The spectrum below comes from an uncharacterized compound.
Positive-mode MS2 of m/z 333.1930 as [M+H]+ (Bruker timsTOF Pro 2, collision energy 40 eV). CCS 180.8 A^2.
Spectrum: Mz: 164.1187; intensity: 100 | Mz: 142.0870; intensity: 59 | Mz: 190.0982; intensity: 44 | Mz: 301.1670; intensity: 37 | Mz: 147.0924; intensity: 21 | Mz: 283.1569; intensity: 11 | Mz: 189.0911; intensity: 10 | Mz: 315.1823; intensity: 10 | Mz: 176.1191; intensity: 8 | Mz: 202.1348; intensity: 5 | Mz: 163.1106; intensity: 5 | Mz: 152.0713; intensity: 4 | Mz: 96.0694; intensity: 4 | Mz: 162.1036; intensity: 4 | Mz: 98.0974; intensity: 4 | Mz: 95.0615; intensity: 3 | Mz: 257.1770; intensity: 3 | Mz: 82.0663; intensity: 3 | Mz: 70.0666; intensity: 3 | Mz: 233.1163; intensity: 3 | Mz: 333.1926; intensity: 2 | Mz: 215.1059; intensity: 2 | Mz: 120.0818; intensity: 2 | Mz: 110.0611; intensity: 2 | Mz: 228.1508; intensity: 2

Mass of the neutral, [M+H]+ basis: 333.1930 - 1.0073 = 332.1857 Da
10 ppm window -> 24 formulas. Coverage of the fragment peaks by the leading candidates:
C15H29N2O4P -2.3 ppm, 90%
C17H24N4O3 +2.7 ppm, 97%
C11H25N8O2P +5.8 ppm, 87%
Looks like C17H24N4O3 is the answer: fragments fit, +2.7 ppm, RDBE 8.
Interpreting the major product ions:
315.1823 C17H23N4O2+, loss of water (H2O)
301.1670 C16H21N4O2+, loss of methanol (CH4O)
283.1569 C16H19N4O+, loss of CH6O2
202.1348 C12H16N3+, loss of C5H9NO3
190.0982 C10H12N3O+, loss of C7H13NO2
176.1191 C10H14N3+, loss of C7H11NO3
164.1187 C9H14N3+, loss of C8H11NO3
147.0924 C9H11N2+, loss of C8H14N2O3
142.0870 C7H12NO2+, loss of C10H13N3O
Possible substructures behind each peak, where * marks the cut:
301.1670 *C(=O)N1CCCC(C(=O)Nc2ccc(N3CCCC3)cn2)C1
190.0982 *C(=O)Nc1ccc(N2CCCC2)cn1
164.1187 *Nc1ccc(N2CCCC2)cn1
147.0924 *c1ccc(N2CCCC2)cn1
Compound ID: methyl 3-{[5-(pyrrolidin-1-yl)pyridin-2-yl]carbamoyl}piperidine-1-carboxylate; molecular formula C17H24N4O3; SMILES c1nc(NC(=O)C2CCCN(C(=O)OC)C2)ccc1N1CCCC1
